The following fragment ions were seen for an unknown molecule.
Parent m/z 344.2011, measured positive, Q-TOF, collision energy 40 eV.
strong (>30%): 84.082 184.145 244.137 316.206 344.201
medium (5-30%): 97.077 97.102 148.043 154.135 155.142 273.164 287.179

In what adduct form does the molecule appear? [M+H]+. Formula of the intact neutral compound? C16H29N3O3S. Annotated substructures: lactam; secondary amine; sulfonamide; piperidine; piperazine. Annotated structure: O=C1CNCCN1C1CCCN(S(=O)(=O)CC2CCCCC2)C1.
